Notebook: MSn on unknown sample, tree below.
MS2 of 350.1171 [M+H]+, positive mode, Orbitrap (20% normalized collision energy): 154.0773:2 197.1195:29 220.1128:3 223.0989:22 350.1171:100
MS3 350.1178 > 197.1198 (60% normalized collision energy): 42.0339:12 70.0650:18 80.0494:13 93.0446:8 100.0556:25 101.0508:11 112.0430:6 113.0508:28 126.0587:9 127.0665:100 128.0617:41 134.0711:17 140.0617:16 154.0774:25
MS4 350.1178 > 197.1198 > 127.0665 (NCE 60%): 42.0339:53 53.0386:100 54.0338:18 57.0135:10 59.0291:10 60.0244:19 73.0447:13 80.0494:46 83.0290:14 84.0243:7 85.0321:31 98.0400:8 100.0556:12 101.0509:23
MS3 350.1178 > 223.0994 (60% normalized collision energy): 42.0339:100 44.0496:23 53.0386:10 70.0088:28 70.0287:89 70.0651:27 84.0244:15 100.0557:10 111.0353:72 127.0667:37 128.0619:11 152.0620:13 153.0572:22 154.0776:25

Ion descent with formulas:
C16H18ClFN5O+ -(C7H4ClNO)-> C9H14FN4+
Question: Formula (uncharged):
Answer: C16H17ClFN5O
Question: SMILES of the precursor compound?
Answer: Cc1ncnc(N2CCN(C(=O)Nc3ccccc3Cl)CC2)c1F
